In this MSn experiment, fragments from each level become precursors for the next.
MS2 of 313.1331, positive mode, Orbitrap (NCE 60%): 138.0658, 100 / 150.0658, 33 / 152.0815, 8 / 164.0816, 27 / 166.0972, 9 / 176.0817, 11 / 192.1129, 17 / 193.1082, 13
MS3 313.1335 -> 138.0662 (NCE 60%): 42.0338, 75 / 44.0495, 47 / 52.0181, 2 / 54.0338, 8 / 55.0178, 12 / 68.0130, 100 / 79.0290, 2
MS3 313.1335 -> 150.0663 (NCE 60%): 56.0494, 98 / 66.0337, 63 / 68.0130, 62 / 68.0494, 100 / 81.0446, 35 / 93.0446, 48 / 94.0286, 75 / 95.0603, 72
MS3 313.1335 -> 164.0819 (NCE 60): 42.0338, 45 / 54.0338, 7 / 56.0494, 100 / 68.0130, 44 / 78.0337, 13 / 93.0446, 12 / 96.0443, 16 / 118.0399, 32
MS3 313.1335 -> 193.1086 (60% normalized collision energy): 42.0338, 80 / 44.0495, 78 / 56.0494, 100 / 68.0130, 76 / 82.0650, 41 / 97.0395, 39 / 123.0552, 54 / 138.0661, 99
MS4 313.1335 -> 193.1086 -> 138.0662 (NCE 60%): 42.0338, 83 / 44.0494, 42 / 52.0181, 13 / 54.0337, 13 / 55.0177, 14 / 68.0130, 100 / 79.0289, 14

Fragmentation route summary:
C13H21N4O3S+ -(C7H13NO2S)-> C6H8N3O+
C13H21N4O3S+ -(C6H13NO2S)-> C7H8N3O+
C13H21N4O3S+ -(C5H11NO2S)-> C8H10N3O+
C13H21N4O3S+ -(C4H8O2S)-> C9H13N4O+ -(C3H5N)-> C6H8N3O+
Adduct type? [M+H]+
Write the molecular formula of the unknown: C13H20N4O3S
Structure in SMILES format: COc1cc(N2CCC(NS(=O)(=O)C3CC3)CC2)ncn1
What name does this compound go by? N-[1-(6-methoxypyrimidin-4-yl)piperidin-4-yl]cyclopropanesulfonamide
